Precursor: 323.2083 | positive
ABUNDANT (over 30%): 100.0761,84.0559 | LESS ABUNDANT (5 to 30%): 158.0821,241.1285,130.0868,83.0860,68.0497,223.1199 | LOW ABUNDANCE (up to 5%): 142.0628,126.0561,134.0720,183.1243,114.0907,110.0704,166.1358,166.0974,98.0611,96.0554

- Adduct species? [M+H]+
- What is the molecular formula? C16H26N4O3
- Write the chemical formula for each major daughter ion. 241.1285 C10H17N4O3+, 158.0821 C7H12NO3+, 130.0868 C6H12NO2+, 100.0761 C5H10NO+, 84.0559 C3H6N3+
- Output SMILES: COC1CC(c2nncn2C)N(C(=O)COC2CCCCC2)C1
- MS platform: Bruker timsTOF Pro 2
- Energy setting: 40 eV
- Collision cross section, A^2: 180.3
